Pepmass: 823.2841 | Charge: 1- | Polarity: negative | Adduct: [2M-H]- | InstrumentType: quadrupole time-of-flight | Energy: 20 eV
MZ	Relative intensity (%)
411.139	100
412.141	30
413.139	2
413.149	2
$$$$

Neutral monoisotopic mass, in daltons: 412.1459. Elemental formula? C20H18F2N6O2. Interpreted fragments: 411.139 C20H17F2N6O2-.
